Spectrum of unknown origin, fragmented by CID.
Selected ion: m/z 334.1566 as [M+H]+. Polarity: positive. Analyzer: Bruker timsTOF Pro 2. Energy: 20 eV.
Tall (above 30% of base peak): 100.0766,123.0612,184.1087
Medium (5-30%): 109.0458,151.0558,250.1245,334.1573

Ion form [M+H]+; neutral M computed as 334.1566 - 1.0073 = 333.1493.
Mass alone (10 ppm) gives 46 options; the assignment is C17H20FN3O3, error +1.4 ppm, RDBE 9.
Diagnostic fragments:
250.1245 C14H17FNO2+, loss of C3H4N2O
151.0558 C9H8FO+, loss of C8H13N3O2
123.0612 C8H8F+, loss of C9H13N3O3
109.0458 C7H6F+, loss of C10H15N3O3; fluorobenzyl
100.0766 C5H10NO+, loss of C12H11FN2O2; methylene-morpholinium
Identity: 3-(4-fluorophenyl)-1-[(2R,3S)-2-methyl-3-(3-methyl-1,2,4-oxadiazol-5-yl)morpholin-4-yl]propan-1-one, C17H20FN3O3, structure Cc1noc(C2C(C)OCCN2C(=O)CCc2ccc(F)cc2)n1.
